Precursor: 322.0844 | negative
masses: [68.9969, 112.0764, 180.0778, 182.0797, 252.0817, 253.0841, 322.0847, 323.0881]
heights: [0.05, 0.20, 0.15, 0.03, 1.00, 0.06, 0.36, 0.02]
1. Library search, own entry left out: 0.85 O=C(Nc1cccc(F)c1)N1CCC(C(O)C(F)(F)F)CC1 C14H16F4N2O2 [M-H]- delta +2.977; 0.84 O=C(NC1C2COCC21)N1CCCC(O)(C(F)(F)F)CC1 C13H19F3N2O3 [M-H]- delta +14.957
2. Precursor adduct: [M-H]-
3. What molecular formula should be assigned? C12H16F3N3O2S
4. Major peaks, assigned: 252.0817 C11H14N3O2S-, 112.0764 C6H10NO-, 68.9969 CF3-
5. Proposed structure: Cc1cnc(NC(=O)N2CCC(C(O)C(F)(F)F)CC2)s1
6. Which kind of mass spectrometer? Bruker timsTOF Pro 2
7. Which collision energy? 20/40/60 eV combined
8. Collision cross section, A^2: 170.9
